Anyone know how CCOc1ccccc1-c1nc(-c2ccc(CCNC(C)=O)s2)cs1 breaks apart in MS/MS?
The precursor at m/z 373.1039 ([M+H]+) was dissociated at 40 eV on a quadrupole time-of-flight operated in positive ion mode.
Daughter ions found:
134.0186=0.14;166.9987=0.24;272.0201=0.08;273.0271=0.08;274.0352=0.12
285.0276=0.53;286.0354=1.00;288.0323=0.11;302.0660=0.12;303.0642=0.07
314.0669=0.63;316.0637=0.09
